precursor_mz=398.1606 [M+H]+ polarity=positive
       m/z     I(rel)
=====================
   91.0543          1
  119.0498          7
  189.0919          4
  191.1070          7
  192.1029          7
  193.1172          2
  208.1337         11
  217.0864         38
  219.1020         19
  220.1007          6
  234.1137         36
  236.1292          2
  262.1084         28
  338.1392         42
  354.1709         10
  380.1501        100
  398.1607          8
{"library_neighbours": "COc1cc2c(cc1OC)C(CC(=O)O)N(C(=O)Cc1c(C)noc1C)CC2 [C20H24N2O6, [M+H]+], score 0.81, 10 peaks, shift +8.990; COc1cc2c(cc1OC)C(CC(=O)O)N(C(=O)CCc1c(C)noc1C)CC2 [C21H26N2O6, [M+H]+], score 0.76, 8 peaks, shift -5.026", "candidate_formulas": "C22H23NO6 (+2.0 ppm), C10H26F3N7O2S2 (-2.1 ppm), C13H25F5N3O3P (-5.2 ppm); 107 CHNOPSFCl formulas within 10 ppm", "formula": "C22H23NO6", "fragments": "380.1501 C22H22NO5+; 338.1392 C20H20NO4+; 217.0864 C13H13O3+", "smiles": "COc1cc2c(cc1OC)C(CC(=O)O)N(C(=O)C1Cc3ccccc3O1)CC2", "instrument": "Bruker timsTOF Pro 2", "collision_energy": "20 eV", "ccs": "197.4"}
